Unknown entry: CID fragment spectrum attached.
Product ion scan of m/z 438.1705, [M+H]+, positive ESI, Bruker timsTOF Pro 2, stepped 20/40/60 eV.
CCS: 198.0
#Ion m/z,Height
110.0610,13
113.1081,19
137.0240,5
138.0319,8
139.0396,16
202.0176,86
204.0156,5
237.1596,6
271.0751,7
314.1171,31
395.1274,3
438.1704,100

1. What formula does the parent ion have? C20H28N3O6S+
2. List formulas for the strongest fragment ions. 314.1171 C13H20N3O4S+, 237.1596 C13H21N2O2+, 202.0176 C7H8NO4S+, 113.1081 C6H13N2+, 110.0610 C6H8NO+
3. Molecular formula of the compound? C20H27N3O6S
4. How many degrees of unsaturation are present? 9
5. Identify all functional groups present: amide, methoxy, tertiary amine, sulfonamide, benzene ring, piperazine, furan
6. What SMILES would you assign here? COc1cccc(OCCN2CCN(C(=O)c3c(C)oc(C)c3S(N)(=O)=O)CC2)c1
7. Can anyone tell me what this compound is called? 4-{4-[2-(3-methoxyphenoxy)ethyl]piperazine-1-carbonyl}-2,5-dimethylfuran-3-sulfonamide
